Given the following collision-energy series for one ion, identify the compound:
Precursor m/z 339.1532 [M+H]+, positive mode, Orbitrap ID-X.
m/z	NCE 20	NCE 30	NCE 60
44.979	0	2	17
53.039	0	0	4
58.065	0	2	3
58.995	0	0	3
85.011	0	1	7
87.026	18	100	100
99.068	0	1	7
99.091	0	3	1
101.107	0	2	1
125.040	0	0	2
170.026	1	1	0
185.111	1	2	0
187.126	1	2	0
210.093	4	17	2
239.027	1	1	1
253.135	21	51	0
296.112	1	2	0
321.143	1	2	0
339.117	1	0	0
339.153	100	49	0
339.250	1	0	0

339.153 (C17H24FN2O2S+) rules the low-energy spectrum, and 87.026 (C4H7S+) rules the high-energy one.
{"fragments": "253.135 C13H18FN2O2+, 210.093 C11H13FNO2+, 87.026 C4H7S+, 44.979 CHS+", "formula": "C17H23FN2O2S", "smiles": "O=C(COc1ccccc1F)N1CCCN(C2CCSC2)CC1"}
